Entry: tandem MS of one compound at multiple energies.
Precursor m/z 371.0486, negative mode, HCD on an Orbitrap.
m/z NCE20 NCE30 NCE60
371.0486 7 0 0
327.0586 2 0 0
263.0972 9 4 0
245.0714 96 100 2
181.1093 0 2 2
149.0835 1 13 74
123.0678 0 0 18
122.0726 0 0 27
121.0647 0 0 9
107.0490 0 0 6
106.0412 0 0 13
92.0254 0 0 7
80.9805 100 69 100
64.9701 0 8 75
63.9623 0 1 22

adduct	[M-H]-
fragments	245.0714 C8H13N4O3S-; 149.0835 C7H9N4-; 123.0678 C5H7N4-; 122.0726 C6H8N3-; 106.0412 C5H4N3-; 80.9805 C4HS-; 64.9701 HO2S-; 63.9623 O2S-
formula	C13H16N4O5S2
smiles	N1(S(=O)(=O)c2cc(C(=O)O)cs2)CCc2c(nnn2CCOC)C1
